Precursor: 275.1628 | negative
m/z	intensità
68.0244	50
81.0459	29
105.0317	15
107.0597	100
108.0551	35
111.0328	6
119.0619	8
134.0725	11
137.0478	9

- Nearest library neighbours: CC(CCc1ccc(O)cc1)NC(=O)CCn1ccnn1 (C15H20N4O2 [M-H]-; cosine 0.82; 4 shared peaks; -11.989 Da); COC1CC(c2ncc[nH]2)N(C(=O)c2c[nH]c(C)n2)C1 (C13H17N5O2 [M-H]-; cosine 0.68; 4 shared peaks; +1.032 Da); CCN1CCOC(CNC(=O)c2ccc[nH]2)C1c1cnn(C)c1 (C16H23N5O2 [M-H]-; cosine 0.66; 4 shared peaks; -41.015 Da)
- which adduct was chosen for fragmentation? [M-H]-
- Formulas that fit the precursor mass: C13H20N6O (+0.8 ppm), C8H20F4N6 (+5.5 ppm), C15H26F2S (-8.2 ppm), C17H24O3 (-8.9 ppm); 12 CHNOPSFCl formulas within 10 ppm
- Top-ranked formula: C13H20N6O
- DBE: 7
- So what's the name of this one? N-[1-(1-tert-butyl-3-methyl-1H-pyrazol-4-yl)ethyl]-1H-1,2,3-triazole-4-carboxamide
- Output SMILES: CC(NC(=O)c1c[nH]nn1)c1cn(C(C)(C)C)nc1C
- MS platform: Bruker timsTOF Pro 2
- Which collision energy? 60 eV
- CCS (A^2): 176.7
